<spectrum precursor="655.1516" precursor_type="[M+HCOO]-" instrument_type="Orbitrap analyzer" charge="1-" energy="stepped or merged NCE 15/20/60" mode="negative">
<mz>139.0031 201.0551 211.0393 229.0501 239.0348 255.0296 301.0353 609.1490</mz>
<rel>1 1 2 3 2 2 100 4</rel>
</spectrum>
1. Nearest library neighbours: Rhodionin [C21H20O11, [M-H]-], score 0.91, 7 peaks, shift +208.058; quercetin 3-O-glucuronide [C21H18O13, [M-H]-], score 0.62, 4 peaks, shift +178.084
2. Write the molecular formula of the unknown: C27H30O16
3. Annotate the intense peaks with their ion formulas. 609.1490 C27H29O16-; 301.0353 C15H9O7-
4. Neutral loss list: CH2O2 (formic acid from the adduct) to 609.1490
5. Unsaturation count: 13
6. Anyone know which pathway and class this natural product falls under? Shikimates and Phenylpropanoids > Flavonoids
7. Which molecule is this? Rhodiosin
8. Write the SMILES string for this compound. C1(O)C(CO)OC(OC2C(O)C(C)OC(Oc3cc(O)c4c(=O)c(O)c(-c5ccc(O)cc5)oc4c3O)C2O)C(O)C1O
9. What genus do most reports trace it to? Rhodiola
